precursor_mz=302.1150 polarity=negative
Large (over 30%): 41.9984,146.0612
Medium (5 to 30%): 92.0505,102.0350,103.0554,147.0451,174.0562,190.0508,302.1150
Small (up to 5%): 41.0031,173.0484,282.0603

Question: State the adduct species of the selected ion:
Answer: [M-H]-
Question: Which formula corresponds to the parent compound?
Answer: C15H17N3O4
Question: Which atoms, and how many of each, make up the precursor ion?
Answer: C15H16N3O4-
Question: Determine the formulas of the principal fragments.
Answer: 190.0508 C10H8NO3-, 174.0562 C10H8NO2-, 173.0484 C10H7NO2-, 147.0451 C9H7O2-, 146.0612 C9H8NO-, 102.0350 C7H4N-, 92.0505 C6H6N-, 41.9984 CNO-
Question: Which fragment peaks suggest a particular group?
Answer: 41.9984 = cyanate
Question: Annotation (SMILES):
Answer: CC(C)c1noc(CCC(=O)Nc2ccc(C(=O)O)cc2)n1
Question: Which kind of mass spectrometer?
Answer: Orbitrap ID-X, MSn scans merged into one pseudo-MS2
Question: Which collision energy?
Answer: merged NCE 20/30/40/60
